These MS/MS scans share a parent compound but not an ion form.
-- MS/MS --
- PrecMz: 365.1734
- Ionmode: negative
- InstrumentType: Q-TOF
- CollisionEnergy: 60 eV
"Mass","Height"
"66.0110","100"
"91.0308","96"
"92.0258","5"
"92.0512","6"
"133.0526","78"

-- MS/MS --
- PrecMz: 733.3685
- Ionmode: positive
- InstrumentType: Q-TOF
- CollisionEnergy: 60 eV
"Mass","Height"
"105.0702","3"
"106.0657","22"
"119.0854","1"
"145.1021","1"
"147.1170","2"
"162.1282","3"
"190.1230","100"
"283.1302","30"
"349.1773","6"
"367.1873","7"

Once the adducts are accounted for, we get 366.1807 from 365.1734 as [M-H]-; 366.1806 from 733.3685 as [2M+H]+.
1. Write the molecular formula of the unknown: C19H22N6O2
2. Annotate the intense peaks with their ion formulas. from the [2M+H]+ precursor, 367.1873 C19H23N6O2+, 349.1773 C19H21N6O+, 283.1302 C14H15N6O+, 190.1230 C12H16NO+, 106.0657 C7H8N+
3. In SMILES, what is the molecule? CCC(C)C(=O)Nc1cccc(CNC(=O)c2nc3nccc(C)n3n2)c1
